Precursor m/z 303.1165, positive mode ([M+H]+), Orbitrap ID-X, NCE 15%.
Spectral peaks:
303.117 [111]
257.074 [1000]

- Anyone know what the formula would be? C16H18N2O2S
- Main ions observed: 257.074 C14H13N2OS+
